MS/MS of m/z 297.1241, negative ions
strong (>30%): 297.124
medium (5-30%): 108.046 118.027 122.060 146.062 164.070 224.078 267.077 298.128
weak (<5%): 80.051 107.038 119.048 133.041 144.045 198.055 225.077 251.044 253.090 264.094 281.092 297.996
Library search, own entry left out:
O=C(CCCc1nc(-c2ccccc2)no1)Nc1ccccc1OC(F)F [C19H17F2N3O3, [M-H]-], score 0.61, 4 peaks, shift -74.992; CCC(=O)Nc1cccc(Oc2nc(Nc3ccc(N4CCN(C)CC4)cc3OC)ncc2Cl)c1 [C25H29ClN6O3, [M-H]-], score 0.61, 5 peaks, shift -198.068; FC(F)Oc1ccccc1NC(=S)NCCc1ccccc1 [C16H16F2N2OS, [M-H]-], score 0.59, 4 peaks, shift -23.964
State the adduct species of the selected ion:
[M-H]-
Candidate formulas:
C17H18N2O3 (-1.2 ppm), C11H19N6O2P (+2.2 ppm), C14H19FN2O4 (-5.1 ppm), C10H23FN4OS2 (+5.5 ppm), C13H22N4S2 (+9.4 ppm); 33 CHNOPSFCl formulas within 10 ppm
Provide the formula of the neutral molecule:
C17H18N2O3
Please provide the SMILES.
COc1ccc(C2(NC(=O)c3cc(C)nc(O)c3)CC2)cc1
MS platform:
Bruker timsTOF Pro 2
CE:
stepped 20/40/60 eV
Collision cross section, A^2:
187.8
